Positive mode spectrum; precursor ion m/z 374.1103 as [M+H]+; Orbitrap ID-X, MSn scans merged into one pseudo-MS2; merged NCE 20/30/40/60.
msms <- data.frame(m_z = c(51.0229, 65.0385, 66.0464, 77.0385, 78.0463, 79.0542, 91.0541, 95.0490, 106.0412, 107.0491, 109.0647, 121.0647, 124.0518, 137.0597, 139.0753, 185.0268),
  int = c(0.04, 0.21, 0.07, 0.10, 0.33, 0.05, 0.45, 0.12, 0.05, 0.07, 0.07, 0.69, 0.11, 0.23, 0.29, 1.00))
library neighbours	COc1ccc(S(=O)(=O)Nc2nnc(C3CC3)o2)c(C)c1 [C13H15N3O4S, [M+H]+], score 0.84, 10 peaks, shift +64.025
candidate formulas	C10H21Cl2N7O4 (-0.5 ppm), C15H21FN3O3PS (+1.3 ppm), C15H20ClN3O6 (-2.8 ppm), C16H23NO5S2 (+3.4 ppm); 60 CHNOPSFCl formulas within 5 ppm
formula	C16H23NO5S2
diagnostic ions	77.0385 = phenyl
smiles	COc1ccc(S(=O)(=O)N2CCCC3(CCS(=O)(=O)C3)C2)c(C)c1
